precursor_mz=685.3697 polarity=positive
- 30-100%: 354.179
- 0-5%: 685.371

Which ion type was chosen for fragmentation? [2M+Na]+. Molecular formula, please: C18H25N3O3. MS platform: Bruker timsTOF Pro 2. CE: 20/40/60 eV combined. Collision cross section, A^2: 278.9.
